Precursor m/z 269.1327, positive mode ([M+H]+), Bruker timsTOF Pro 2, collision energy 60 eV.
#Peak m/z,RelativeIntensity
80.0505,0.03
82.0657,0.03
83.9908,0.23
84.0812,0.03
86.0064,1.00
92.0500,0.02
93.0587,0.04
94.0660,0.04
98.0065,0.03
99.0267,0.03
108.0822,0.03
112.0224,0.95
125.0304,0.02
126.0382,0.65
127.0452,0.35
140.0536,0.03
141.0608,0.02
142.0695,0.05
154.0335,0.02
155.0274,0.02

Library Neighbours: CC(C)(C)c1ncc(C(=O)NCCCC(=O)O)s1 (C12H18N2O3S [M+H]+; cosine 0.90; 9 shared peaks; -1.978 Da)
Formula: C13H20N2O2S
Name: 2-tert-butyl-N-[1-(2-hydroxyethyl)cyclopropyl]-1,3-thiazole-5-carboxamide
Smiles: O=C(NC1(CCO)CC1)c1cnc(C(C)(C)C)s1
